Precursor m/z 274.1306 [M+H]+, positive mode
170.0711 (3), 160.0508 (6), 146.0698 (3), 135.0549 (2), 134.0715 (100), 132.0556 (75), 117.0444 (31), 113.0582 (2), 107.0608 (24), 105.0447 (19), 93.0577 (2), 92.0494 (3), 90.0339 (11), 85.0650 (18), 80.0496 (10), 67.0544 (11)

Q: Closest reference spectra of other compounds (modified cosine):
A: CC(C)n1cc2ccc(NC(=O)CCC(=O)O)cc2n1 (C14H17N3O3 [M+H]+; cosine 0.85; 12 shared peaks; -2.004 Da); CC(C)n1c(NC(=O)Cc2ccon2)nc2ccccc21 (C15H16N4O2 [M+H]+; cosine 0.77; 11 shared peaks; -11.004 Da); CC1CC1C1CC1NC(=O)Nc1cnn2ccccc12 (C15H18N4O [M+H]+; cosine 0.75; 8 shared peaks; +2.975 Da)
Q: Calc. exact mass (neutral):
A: 273.1226
Q: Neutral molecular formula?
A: C13H15N5O2
Q: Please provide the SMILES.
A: O=C(Nc1cccc(-n2cnnn2)c1)C1CCOCC1
Q: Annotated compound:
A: N-[3-(1H-1,2,3,4-tetrazol-1-yl)phenyl]oxane-4-carboxamide
Q: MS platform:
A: Bruker timsTOF Pro 2
Q: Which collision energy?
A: 40 eV
Q: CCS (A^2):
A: 174.4
